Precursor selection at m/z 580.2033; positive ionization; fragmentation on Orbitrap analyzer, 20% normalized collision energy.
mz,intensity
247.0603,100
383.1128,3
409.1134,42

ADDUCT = [M+NH4]+
NEUTRAL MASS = 562.1686
FORMULA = C27H30O13
FRAGMENTS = 409.1134 C19H21O10+; 383.1128 C21H19O7+; 247.0603 C13H11O5+
CLASS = Lignans, neolignans and related compounds / Lignan glycosides
NP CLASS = Shikimates and Phenylpropanoids; Lignans; Arylnaphthalene and aryltetralin lignans
GROUPS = lactone; phenol; alcohol; methoxy; glycoside; benzene ring
NAME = alpha-peltatin-beta-D-glucoside
SMILES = COc1cc(C2c3cc4c(c(OC5OC(CO)C(O)C(O)C5O)c3CC3COC(=O)C32)OCO4)cc(OC)c1O
REPORTED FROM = Podophyllum peltatum
